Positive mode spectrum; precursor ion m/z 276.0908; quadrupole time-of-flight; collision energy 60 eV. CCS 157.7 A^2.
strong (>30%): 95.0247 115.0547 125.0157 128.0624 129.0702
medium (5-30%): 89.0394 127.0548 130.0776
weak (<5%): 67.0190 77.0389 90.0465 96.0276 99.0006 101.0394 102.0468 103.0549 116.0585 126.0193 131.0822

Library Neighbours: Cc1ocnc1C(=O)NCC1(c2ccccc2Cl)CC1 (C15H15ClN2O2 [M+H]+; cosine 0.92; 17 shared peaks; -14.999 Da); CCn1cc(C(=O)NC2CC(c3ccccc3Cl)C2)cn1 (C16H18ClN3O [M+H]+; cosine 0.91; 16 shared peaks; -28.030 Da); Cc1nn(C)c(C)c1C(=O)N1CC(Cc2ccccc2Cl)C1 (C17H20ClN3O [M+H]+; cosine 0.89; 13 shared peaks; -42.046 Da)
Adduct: [M+H]+
Neutral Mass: 275.0825
Formula: C14H14ClN3O
Smiles: O=C(c1cc[nH]n1)N1CCCC1c1ccccc1Cl
Name: 3-[2-(2-chlorophenyl)pyrrolidine-1-carbonyl]-1H-pyrazole
